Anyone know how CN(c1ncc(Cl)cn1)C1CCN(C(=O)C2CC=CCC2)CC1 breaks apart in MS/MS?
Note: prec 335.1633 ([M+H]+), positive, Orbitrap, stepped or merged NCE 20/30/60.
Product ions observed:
# tall
81.069 [C6H9+] 84.080 [C5H10N+] 335.162 [C17H24ClN4O+]
# medium
55.054 [C4H7+] 56.049 [C3H6N+] 79.054 [C6H7+] 150.091 [C9H12NO+] 192.138 [C12H18NO+] 227.106 [C10H16ClN4+]
# short
42.034 [C2H4N+] 67.054 [C5H7+] 109.064 [C7H9O+] 136.086 [C7H10N3+] 144.032 [C5H7ClN3+]
